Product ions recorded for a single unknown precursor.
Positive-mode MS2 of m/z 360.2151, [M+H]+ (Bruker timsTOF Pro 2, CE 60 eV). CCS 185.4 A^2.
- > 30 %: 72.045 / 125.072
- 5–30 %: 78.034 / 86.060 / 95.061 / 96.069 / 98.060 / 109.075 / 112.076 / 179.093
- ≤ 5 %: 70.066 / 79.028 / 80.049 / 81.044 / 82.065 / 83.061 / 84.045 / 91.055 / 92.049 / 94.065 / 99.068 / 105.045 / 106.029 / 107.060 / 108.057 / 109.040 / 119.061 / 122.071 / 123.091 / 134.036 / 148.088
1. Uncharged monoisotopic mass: 359.2070
2. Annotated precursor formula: C17H26N7O2+
3. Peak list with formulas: 125.072 C6H9N2O+; 112.076 C6H10NO+; 72.045 C3H6NO+
4. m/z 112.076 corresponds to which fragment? C6H10NO+
5. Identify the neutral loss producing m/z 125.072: C11H17N5O
6. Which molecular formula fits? C17H25N7O2
7. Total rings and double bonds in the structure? 9
8. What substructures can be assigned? amide, tertiary amine, aniline nitrogen, morpholine, pyrazole
9. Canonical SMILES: CN(C)C(=O)c1ccc(NCC2OCCN(C)C2c2ccnn2C)nn1
